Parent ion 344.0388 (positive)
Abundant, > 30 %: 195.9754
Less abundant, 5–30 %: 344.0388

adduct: [M+H]+
formula: C16H14BrN3O
fragments: 195.9754 C8H7BrN+
rdbe: 11
groups: nitrile, benzene ring, pyridine, aryl bromide
smiles: c1(C(C)=Nn2c(C)cc(C)c(C#N)c2=O)ccc(Br)cc1
instrument: Orbitrap ID-X
collision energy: 15% (normalized)
